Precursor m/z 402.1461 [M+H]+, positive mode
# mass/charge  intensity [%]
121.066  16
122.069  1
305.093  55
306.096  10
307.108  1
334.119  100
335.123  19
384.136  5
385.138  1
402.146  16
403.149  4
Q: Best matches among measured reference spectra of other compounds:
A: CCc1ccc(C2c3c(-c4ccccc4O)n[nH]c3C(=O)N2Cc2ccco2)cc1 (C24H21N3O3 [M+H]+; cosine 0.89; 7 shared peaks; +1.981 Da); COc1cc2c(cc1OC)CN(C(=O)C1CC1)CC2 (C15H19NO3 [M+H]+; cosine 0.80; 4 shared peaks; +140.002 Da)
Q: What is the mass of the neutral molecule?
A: 401.1376
Q: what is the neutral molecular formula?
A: C23H19N3O4
Q: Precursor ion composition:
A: C23H20N3O4+
Q: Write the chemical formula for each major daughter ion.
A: 384.136 C23H18N3O3+; 334.119 C19H16N3O3+; 305.093 C18H13N2O3+; 121.066 C8H9O+
Q: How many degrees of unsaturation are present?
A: 16
Q: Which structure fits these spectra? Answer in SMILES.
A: COc1cccc(C2c3c(-c4ccccc4O)n[nH]c3C(=O)N2Cc2ccco2)c1
Q: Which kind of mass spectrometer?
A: Bruker timsTOF Pro 2
Q: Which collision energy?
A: 20 eV
Q: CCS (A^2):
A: 194.6
